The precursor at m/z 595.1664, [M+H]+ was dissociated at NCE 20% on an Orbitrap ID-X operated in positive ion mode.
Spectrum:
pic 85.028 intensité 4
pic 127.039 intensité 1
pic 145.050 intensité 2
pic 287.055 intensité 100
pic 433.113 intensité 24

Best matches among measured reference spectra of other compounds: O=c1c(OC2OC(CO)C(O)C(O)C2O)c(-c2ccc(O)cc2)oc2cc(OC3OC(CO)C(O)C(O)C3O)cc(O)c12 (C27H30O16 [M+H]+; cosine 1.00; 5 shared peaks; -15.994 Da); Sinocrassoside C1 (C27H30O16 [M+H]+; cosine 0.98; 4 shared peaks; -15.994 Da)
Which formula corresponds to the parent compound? C27H30O15
Fragment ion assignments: 433.113 C21H21O10+, 287.055 C15H11O6+, 85.028 C4H5O2+
How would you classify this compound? Flavonoid glycosides
functional_groups: phenol, alcohol, glycoside, benzene ring
Canonical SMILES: O(c1cc(O)c2c(=O)c(OC3OC(CO)C(O)C(O)C3O)c(-c3ccc(O)cc3)oc2c1)C1OC(C)C(O)C(O)C1O
